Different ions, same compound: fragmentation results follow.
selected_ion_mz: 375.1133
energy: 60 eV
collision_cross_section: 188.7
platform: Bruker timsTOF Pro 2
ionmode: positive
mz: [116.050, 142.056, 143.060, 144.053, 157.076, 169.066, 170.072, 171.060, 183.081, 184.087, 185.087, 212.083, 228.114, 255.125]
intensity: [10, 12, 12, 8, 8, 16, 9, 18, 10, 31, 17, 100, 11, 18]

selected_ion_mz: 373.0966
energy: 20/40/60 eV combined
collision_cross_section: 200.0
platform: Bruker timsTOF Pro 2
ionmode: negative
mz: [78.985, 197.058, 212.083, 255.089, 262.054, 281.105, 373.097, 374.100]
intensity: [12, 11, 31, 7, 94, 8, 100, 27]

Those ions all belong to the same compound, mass 374.1060 from 375.1133 as [M+H]+; 374.1039 from 373.0966 as [M-H]-.
{"formula": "C17H18N4O4S", "fragments": "from the [M-H]- precursor, 281.105 C15H13N4O2-, 255.089 C13H11N4O2-, 212.083 C12H10N3O-, 78.985 CH3O2S-", "smiles": "O=C(NC1CCS(=O)(=O)C1)c1cc(-c2ccco2)nc2c1c(C)nn2C", "name": "N-(1,1-dioxo-1lambda6-thiolan-3-yl)-6-(furan-2-yl)-1,3-dimethyl-1H-pyrazolo[3,4-b]pyridine-4-carboxamide"}
